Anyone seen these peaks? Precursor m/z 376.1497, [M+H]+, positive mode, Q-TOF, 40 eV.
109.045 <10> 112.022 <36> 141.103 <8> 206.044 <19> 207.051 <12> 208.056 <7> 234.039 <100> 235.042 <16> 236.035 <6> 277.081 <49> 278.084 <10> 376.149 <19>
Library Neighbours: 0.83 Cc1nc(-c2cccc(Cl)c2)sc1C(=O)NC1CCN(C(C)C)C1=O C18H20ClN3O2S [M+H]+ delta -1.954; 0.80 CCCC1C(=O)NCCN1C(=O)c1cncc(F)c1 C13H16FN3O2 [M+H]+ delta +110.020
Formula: C19H22FN3O2S
Precursor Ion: C19H23FN3O2S+
Fragments: 277.081 C14H14FN2OS+, 234.039 C12H9FNOS+, 207.051 C11H10FNS+, 206.044 C11H9FNS+, 112.022 C5H6NS+
Diagnostic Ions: 109.045 = fluorobenzyl
Smiles: CCCC1C(=O)NCCN1C(=O)c1sc(Cc2ccc(F)cc2)nc1C
